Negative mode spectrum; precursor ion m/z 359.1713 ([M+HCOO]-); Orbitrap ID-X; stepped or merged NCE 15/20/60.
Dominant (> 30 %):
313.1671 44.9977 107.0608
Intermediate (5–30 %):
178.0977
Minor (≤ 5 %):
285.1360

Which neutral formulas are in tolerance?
C12H23ClN8 (-1.0 ppm), C17H22N4O2 (-3.8 ppm), C10H27N4O5P (+3.8 ppm); 18 CHNOPSFCl formulas within 5 ppm
Formula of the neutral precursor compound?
C17H22N4O2
Top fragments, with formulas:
178.0977 C9H12N3O-; 107.0608 C6H7N2-
Predicted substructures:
amide, pyridine, imidazole
Tentative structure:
CCOc1ncccc1CNC(=O)C1CCc2nc(C)[nH]c2C1
